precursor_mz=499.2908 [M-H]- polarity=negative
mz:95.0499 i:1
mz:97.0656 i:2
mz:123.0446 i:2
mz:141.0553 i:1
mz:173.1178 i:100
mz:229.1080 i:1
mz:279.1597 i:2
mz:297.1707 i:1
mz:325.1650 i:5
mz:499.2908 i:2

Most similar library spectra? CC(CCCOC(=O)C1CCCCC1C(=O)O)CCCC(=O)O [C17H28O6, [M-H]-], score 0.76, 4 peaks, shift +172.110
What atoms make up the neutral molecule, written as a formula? C26H44O9
Q: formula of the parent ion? C26H43O9-
Seeing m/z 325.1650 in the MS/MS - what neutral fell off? C9H18O3
To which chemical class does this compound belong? Fatty Acyls / Fatty acids and conjugates
Can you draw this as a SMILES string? CC(=CC(=O)OCCCCCCCCC(=O)O)CC1OCC(CC2OC2C(C)C(C)O)C(O)C1O
Identify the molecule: Mupirocin
Family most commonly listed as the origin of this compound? Pseudomonadaceae
MS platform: Orbitrap ID-X
Which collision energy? NCE 30
